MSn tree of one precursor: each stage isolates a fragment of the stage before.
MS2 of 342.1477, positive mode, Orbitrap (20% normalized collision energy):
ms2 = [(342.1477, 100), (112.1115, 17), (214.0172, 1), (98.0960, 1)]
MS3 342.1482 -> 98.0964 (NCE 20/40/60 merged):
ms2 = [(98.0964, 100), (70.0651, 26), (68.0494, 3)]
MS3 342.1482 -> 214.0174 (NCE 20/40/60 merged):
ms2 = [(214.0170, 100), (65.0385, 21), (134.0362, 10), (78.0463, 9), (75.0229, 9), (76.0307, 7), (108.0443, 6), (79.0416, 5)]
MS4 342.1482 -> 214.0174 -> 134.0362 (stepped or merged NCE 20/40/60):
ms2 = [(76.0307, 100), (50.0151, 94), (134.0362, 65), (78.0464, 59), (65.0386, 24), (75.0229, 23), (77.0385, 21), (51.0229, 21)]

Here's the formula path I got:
C15H24N3O4S+ -(C9H12N2O4S)-> C6H12N+
C15H24N3O4S+ -(C7H16N2)-> C8H8NO4S+ -(H2NO2S)-> C8H6O2+
Give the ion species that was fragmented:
[M+H]+
What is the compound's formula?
C15H23N3O4S
What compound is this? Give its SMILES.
CCN1CCCC1CNC(=O)c1cc(S(N)(=O)=O)ccc1OC
Annotated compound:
Levosulpiride
